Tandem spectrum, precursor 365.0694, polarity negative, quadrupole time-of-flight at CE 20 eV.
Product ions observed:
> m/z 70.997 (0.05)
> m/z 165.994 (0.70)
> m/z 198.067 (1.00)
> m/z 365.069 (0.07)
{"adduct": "[M-H]-", "formula": "C16H13F3N4OS", "precursor_ion": "C16H12F3N4OS-", "fragments": "198.067 C11H8N3O-; 165.994 C5H3F3NS-", "smiles": "Cc1nc(C(F)(F)F)sc1C(=O)NCc1ccc(-c2ccn[nH]2)cc1"}
